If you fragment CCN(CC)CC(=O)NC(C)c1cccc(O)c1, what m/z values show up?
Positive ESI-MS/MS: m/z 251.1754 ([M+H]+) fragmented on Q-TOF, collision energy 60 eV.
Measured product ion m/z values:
<peaks>
  77.040 = 100 C6H5+
  86.097 = 63 C5H12N+
  103.055 = 52 C8H7+
  91.055 = 39 C7H7+
  121.066 = 13 C8H9O+
  93.071 = 8 C7H9+
  102.048 = 4 C8H6+
</peaks>
